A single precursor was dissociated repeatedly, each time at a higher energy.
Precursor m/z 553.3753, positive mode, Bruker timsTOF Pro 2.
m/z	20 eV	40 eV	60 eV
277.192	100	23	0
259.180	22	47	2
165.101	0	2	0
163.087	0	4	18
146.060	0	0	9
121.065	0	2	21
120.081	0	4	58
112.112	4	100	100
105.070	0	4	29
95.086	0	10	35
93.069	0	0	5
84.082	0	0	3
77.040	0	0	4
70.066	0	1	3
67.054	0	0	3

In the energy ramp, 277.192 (C16H25N2O2+) starts as the base peak and 112.112 (C7H14N+) ends as it.
Ion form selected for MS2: [2M+H]+. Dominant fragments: 277.192 C16H25N2O2+, 259.180 C16H23N2O+, 163.087 C9H11N2O+, 121.065 C8H9O+, 120.081 C8H10N+, 112.112 C7H14N+, 105.070 C8H9+, 95.086 C7H11+. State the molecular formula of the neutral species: C16H24N2O2. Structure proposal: CCC1(CNC(=O)NCc2cccc(CO)c2)CCC1.
